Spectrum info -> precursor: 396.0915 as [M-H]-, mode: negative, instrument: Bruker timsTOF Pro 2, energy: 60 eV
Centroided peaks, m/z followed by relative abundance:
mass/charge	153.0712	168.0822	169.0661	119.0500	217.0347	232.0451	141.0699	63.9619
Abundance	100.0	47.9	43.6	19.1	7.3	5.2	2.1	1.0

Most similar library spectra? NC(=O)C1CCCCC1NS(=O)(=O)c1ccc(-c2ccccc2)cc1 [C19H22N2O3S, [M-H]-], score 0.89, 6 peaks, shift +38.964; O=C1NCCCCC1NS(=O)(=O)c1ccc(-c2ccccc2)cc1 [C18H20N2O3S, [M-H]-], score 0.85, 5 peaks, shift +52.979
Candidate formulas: C21H19NO5S (+1.0 ppm), C22H20FNOS2 (+4.4 ppm), C19H22ClFNO3P (-5.6 ppm), C14H24NO8PS (+6.9 ppm); 170 CHNOPSFCl formulas within 10 ppm
Predicted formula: C21H19NO5S
Calculated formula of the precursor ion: C21H18NO5S-
Annotated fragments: 232.0451 C12H10NO2S-; 153.0712 C12H9-; 119.0500 C8H7O-
Anyone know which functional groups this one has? carboxylic acid; phenol; sulfonamide; benzene ring
Structure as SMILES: c1cc(O)ccc1CC(NS(=O)(=O)c1ccc(-c2ccccc2)cc1)C(=O)O
Common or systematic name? (2R)-2-{[1,1'-biphenyl]-4-sulfonamido}-3-(4-hydroxyphenyl)propanoic acid
